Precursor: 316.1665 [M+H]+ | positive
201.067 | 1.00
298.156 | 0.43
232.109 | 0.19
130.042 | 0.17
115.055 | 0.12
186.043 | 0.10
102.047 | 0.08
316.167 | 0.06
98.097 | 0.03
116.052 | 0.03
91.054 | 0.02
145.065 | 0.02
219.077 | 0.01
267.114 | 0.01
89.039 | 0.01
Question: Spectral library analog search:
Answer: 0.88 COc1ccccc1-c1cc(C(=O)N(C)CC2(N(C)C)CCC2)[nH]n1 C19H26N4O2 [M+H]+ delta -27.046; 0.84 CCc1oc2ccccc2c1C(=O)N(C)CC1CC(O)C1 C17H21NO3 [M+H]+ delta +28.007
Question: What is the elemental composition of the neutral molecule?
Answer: C17H21N3O3
Question: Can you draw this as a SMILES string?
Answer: COc1ccccc1-c1cc(C(=O)N(C)CC2(CO)CC2)[nH]n1
Question: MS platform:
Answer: Bruker timsTOF Pro 2
Question: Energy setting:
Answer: 20/40/60 eV combined
Question: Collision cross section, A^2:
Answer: 177.5
